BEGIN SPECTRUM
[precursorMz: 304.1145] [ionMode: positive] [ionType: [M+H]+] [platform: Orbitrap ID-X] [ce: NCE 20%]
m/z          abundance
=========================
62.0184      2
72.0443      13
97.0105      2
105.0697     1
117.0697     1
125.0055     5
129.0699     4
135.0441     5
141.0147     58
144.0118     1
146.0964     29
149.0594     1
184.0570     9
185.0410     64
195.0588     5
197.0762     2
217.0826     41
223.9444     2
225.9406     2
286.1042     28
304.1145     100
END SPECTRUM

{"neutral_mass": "303.1071", "precursor_ion": "C17H16F2NO2+", "fragments": "286.1042 C17H14F2NO+; 185.0410 C9H7F2O2+; 184.0570 C9H8F2NO+; 146.0964 C10H12N+; 141.0147 C7H3F2O+; 129.0699 C10H9+; 72.0443 C3H6NO+", "neutral_losses": "H2O (water) to 286.1042", "formula": "C17H15F2NO2", "rdbe": "10", "groups": "amide, benzene ring, morpholine, aryl fluoride", "smiles": "O=C(c1c(F)cccc1F)N1CCOC(c2ccccc2)C1"}
